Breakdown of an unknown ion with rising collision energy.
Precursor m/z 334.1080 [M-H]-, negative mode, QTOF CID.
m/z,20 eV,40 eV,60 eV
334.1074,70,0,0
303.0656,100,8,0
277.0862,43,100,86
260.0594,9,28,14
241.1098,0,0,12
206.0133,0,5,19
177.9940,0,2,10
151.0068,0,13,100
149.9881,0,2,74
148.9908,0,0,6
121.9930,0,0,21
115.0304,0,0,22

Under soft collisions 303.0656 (C14H12ClN4O2-) leads; under hard collisions 151.0068 (C7H4ClN2-) leads.
formula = C15H18ClN5O2
name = 1-[1-(5-chloro-1H-indazole-3-carbonyl)piperidin-4-yl]-3-methylurea
smiles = C1CC(NC(=O)NC)CCN1C(=O)c1n[nH]c2ccc(Cl)cc12
